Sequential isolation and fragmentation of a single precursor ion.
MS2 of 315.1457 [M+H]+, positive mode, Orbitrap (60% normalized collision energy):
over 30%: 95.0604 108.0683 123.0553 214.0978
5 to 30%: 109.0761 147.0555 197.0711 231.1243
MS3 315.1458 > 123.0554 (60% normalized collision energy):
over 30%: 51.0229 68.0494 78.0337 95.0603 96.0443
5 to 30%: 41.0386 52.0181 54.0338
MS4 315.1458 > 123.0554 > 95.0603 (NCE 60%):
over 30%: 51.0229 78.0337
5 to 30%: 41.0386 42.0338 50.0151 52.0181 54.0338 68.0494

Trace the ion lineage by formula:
C16H19N4O3+ -(C10H12N2O2)-> C6H7N2O+ -(CO)-> C5H7N2+
Question: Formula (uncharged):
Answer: C16H18N4O3
Question: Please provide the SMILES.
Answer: CC(=O)Nc1ccc(Oc2ccc(NC(C)=O)c(N)c2)cc1N
Question: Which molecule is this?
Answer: N-{4-[4-(acetylamino)-3-aminophenoxy]-2-aminophenyl}acetamide
